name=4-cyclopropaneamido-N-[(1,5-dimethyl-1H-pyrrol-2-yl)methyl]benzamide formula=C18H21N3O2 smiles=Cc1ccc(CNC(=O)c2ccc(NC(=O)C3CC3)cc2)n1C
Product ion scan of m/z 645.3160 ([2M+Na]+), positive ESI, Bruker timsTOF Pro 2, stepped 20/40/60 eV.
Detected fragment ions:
mz 334.152 intensity 100.0 <C18H21N3NaO2+> / mz 268.106 intensity 6.5 / mz 227.080 intensity 18.9 <C11H12N2NaO2+> / mz 108.081 intensity 20.3 <C7H10N+>
Collision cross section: 247.0
